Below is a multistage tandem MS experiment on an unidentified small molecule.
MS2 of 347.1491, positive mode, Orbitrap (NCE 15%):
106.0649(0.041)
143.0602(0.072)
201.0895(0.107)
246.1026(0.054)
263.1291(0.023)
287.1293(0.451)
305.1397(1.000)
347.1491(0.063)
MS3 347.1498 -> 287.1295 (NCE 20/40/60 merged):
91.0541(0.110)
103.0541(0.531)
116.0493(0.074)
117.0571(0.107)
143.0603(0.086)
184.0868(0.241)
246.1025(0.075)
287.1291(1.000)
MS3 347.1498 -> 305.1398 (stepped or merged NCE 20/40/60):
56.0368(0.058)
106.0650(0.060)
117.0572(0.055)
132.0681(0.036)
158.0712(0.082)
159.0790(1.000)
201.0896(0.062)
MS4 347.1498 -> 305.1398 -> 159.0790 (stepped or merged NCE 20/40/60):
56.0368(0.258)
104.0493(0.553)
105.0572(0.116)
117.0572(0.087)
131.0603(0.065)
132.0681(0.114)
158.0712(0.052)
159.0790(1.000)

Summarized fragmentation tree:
C20H19N4O2+ -(C2H4O2)-> C18H15N4+
C20H19N4O2+ -(C2H2O)-> C18H17N4O+ -(C9H8NO)-> C9H9N3+
- Precursor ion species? [M+H]+
- Elemental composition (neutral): C20H18N4O2
- Putative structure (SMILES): CC(=O)N1c2nc(-c3ccccc3)cn2N(C(C)=O)C1c1ccccc1
